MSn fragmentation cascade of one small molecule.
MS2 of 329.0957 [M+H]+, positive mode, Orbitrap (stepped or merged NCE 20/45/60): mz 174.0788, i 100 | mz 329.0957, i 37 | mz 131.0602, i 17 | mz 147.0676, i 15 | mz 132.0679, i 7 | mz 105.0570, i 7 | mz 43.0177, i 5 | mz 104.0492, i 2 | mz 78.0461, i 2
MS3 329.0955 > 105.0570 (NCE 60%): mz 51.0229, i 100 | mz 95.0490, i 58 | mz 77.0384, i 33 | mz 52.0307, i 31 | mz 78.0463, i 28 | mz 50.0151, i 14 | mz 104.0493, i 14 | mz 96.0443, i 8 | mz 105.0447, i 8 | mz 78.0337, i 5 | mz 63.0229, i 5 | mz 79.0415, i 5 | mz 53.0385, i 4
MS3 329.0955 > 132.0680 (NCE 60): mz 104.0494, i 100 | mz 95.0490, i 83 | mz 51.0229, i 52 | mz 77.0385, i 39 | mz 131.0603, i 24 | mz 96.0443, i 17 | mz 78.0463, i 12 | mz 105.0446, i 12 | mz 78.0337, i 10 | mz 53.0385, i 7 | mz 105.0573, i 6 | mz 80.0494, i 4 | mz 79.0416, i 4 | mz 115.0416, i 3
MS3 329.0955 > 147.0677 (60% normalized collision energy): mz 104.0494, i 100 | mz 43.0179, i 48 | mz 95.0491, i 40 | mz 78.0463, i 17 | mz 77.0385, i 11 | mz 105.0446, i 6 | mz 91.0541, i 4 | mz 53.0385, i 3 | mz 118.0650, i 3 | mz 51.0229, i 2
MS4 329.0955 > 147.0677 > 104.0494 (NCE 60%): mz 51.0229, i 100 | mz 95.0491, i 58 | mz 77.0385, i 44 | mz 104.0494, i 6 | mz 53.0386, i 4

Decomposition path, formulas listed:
C17H17N2O3S+ -(C9H9O3S)-> C8H8N2+
{"formula": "C17H16N2O3S", "smiles": "c1(NS(=O)(=O)c2ccccc2C)ccc(-c2cnc(C)o2)cc1"}
